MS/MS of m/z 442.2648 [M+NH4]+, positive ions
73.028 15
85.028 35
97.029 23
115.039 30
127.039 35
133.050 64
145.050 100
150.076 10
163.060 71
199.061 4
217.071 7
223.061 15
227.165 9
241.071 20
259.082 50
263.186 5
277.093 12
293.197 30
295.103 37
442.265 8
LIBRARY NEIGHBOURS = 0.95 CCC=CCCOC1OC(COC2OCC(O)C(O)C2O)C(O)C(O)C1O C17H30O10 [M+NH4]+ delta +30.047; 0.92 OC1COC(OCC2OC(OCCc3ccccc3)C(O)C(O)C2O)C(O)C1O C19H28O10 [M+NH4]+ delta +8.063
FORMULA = C19H36O10
FRAGMENTS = 163.060 C6H11O5+, 145.050 C6H9O4+, 133.050 C5H9O4+
CLASS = Fatty acyl glycosides
NP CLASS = Fatty acids > Fatty acyl glycosides
SMILES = CCCCCCCCOC1OC(COC2OCC(O)C(O)C2O)C(O)C(O)C1O
NAME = (2R,3R,4S,5S,6R)-2-octoxy-6-[[(2S,3R,4S,5R)-3,4,5-trihydroxyoxan-2-yl]oxymethyl]oxane-3,4,5-triol
MAIN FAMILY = Crassulaceae
INSTRUMENT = Orbitrap ID-X
COLLISION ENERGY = NCE 15%
